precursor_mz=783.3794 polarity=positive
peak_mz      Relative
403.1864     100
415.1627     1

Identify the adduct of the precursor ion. [2M+Na]+
Neutral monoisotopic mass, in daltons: 380.1961
Chemical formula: C20H24N6O2
Write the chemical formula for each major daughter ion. 403.1864 C20H24N6NaO2+
Which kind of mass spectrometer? Bruker timsTOF Pro 2
Which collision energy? 20 eV
CCS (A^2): 273.7
